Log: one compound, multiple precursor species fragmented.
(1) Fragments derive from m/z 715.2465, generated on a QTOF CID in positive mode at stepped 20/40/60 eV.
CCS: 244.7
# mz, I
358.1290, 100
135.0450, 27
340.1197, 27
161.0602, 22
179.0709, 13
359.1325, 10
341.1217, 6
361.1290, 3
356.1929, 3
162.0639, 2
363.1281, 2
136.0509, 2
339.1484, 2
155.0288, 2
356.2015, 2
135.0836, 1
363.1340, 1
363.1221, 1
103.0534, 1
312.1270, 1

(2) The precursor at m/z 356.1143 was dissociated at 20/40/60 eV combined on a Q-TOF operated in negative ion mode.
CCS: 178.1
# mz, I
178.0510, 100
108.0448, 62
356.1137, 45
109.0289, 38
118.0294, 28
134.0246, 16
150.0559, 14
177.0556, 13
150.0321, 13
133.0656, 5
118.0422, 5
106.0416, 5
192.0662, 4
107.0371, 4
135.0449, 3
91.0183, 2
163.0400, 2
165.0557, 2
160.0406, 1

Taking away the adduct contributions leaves 357.1196 from 715.2465 as [2M+H]+, 357.1216 from 356.1143 as [M-H]-.
Provide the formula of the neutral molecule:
C19H19NO6
Fragment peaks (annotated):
from the [2M+H]+ precursor, 358.1290 C19H20NO6+, 340.1197 C19H18NO5+, 179.0709 C10H11O3+, 161.0602 C10H9O2+, 135.0450 C8H7O2+
In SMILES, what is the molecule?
COc1cc(C(=O)O)ccc1CCNC(=O)C1COc2ccccc2O1
